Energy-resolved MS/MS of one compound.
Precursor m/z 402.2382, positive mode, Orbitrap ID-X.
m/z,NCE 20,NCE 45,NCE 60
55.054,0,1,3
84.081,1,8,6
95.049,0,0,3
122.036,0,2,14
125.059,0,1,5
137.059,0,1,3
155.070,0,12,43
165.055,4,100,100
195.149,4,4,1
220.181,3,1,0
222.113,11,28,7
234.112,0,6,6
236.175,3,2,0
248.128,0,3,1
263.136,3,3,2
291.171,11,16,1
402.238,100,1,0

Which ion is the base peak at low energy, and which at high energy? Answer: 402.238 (C22H32N3O4+) and 165.055 (C9H9O3+), respectively.
ADDUCT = [M+H]+
FORMULA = C22H31N3O4
SMILES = COc1cc(OC)cc(C(=O)N2CCCN(C3CCN(CC4CC4)C3=O)CC2)c1
NAME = 1-(CYCLOPROPYLMETHYL)-3-[4-(3,5-DIMETHOXYBENZOYL)-1,4-DIAZEPAN-1-YL]PYRROLIDIN-2-ONE
